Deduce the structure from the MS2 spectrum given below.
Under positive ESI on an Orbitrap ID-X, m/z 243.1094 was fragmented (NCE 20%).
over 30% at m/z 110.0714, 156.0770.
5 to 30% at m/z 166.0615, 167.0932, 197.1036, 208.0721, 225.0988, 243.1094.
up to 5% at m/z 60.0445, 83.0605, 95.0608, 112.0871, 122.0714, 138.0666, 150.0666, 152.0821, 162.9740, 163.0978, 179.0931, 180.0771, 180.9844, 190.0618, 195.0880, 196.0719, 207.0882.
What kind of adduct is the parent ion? [M+H]+. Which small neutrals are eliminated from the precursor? H2O (water) to 225.0988, CH2O2 (formic acid (or H2O + CO)) to 197.1036, C3H5NO2 (a serine residue) to 156.0770. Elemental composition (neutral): C9H14N4O4. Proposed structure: NC(CO)C(=O)NC(Cc1cnc[nH]1)C(=O)O. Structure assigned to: Ser-His.
